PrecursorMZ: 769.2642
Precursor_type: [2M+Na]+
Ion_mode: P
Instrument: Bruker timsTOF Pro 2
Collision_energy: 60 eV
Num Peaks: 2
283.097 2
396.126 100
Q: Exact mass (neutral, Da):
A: 373.1373
Q: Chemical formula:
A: C18H20FN5OS
Q: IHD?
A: 11
